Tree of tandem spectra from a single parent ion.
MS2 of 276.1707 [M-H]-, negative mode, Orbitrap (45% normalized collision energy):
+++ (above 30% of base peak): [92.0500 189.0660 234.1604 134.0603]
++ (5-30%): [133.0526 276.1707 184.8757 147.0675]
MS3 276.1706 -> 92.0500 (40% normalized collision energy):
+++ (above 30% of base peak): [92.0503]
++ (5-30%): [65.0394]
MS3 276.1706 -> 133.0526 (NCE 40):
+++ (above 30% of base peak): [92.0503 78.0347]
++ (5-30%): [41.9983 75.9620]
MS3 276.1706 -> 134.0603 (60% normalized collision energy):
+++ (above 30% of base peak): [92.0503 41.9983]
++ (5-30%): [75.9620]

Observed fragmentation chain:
C15H22N3O2- -(C9H16N2O2)-> C6H6N-
C15H22N3O2- -(C7H15N2O)-> C8H7NO-
C15H22N3O2- -(C7H14N2O)-> C8H8NO-
{"formula": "C15H23N3O2", "name": "N-Acetylprocainamide", "smiles": "CCN(CC)CCNC(=O)c1ccc(NC(C)=O)cc1"}
